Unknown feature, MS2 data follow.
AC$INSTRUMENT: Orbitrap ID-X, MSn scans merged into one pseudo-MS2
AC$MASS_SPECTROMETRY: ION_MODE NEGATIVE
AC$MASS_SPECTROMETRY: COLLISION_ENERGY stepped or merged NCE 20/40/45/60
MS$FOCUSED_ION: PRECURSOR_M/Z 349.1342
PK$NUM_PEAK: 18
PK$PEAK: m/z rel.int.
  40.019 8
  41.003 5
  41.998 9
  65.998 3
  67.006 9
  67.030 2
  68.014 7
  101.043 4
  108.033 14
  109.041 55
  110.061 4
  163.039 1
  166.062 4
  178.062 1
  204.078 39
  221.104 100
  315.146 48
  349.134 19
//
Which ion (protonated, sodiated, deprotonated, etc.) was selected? [M-H]-. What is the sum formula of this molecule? C16H22N4O3S. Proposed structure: Cc1nc(C(=O)N2CCC(NC(=O)C3CCCSC3)C2)cc(=O)[nH]1.
